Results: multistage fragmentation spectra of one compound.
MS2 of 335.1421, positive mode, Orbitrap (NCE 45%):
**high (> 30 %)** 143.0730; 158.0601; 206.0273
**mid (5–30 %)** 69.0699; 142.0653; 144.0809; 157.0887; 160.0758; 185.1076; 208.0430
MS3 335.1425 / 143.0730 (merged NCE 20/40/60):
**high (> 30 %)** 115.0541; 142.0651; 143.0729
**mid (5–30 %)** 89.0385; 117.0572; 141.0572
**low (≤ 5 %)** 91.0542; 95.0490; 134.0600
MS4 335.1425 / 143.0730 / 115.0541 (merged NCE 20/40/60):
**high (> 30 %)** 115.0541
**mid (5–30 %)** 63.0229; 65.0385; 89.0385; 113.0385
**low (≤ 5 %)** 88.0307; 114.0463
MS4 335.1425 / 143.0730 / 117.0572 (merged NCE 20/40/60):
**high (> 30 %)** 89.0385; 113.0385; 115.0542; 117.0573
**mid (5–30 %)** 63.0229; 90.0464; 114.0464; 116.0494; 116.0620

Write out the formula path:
C17H23N2O3S+, minus C7H14NO3S gives C10H9N+, minus CH2N gives C9H7+
C17H23N2O3S+, minus C7H14NO3S gives C10H9N+, minus C2H2 gives C8H7N+
- Which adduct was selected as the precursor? [M+H]+
- Give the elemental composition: C17H22N2O3S
- Structural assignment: CCC1(C)COCCN1S(=O)(=O)c1c(C)ccc2ncccc12
